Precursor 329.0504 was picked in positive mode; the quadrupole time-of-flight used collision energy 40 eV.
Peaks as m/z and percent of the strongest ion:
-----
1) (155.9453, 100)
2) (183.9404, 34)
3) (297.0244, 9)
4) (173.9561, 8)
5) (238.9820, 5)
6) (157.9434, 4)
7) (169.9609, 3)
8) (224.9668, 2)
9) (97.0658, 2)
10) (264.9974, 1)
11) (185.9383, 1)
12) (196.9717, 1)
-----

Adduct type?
[M+H]+
Formula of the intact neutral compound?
C13H17BrN2O3
Key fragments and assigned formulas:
297.0244 C12H14BrN2O2+; 238.9820 C9H8BrN2O+; 183.9404 C6H3BrNO+; 155.9453 C5H3BrN+
Groups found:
amide, methoxy, pyridine, pyrrolidine, aryl bromide
Inferred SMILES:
O(C)C1CC(COC)N(C(=O)c2ncccc2Br)C1
